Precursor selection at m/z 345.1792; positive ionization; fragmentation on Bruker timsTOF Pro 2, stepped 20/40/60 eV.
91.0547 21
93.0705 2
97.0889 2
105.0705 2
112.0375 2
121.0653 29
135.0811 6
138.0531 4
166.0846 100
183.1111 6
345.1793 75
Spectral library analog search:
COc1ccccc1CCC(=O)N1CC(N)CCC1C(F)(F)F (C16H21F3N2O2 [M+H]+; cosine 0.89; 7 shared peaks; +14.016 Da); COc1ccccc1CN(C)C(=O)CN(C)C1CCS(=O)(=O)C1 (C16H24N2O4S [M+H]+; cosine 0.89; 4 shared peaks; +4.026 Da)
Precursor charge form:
[M+H]+
Neutral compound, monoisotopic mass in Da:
344.1712
What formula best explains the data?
C17H23F3N2O2
Can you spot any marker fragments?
91.0547 = benzyl/tropylium
Candidate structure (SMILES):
COc1ccccc1CCC(=O)NC1CCC(C(F)(F)F)N(C)C1
Which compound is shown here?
3-(2-methoxyphenyl)-N-[1-methyl-6-(trifluoromethyl)piperidin-3-yl]propanamide
